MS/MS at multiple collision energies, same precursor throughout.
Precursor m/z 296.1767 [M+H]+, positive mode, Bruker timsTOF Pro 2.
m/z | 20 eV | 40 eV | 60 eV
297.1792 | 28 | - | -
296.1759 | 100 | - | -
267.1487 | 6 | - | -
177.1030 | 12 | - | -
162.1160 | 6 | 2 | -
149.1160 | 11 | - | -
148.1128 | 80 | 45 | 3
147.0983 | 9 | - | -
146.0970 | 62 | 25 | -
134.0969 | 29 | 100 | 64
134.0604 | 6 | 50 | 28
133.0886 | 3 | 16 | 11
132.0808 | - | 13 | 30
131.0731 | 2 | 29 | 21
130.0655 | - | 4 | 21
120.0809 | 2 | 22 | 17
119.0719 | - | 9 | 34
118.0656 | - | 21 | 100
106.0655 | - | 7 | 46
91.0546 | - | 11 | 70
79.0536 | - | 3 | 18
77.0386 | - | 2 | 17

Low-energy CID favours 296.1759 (C18H22N3O+), whereas high-energy CID favours 118.0656 (C8H8N+).
fragments: 177.1030 C10H13N2O+, 148.1128 C10H14N+, 146.0970 C10H12N+, 134.0969 C9H12N+, 134.0604 C8H8NO+, 133.0886 C9H11N+, 132.0808 C9H10N+, 131.0731 C9H9N+
formula: C18H21N3O
smiles: CN1CCN(Cc2cccc(C(N)=O)c2)Cc2ccccc21
